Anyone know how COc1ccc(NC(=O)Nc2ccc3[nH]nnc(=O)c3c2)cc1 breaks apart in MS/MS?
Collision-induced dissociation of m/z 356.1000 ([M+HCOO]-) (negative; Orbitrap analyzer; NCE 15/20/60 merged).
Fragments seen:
MZ | norm. int.
161.0466 | 100
310.0942 | 38
132.0321 | 25
105.0452 | 16
133.0400 | 3
104.0374 | 2
